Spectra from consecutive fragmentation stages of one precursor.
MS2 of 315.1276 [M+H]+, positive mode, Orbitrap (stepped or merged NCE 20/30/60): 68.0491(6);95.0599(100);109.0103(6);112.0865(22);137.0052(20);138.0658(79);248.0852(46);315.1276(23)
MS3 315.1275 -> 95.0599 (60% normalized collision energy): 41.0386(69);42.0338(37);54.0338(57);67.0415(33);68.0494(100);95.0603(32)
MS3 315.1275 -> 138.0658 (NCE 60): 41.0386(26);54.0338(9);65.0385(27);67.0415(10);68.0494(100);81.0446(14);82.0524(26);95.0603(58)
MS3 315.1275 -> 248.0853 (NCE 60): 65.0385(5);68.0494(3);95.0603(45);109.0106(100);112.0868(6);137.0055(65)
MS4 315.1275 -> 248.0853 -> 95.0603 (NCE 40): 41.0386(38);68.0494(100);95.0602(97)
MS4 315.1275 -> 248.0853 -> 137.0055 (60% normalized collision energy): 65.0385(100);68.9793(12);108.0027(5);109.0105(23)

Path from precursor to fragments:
C16H19N4OS+ -(C11H12N2OS)-> C5H7N2+
C16H19N4OS+ -(C10H11NS)-> C6H8N3O+
C16H19N4OS+ -(C4H5N)-> C12H14N3OS+ -(C7H7NOS)-> C5H7N2+
C16H19N4OS+ -(C4H5N)-> C12H14N3OS+ -(C5H9N3)-> C7H5OS+
{"formula": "C16H18N4OS", "smiles": "O=C(CC(c1ccsc1)n1cccc1)NCCc1cnc[nH]1"}
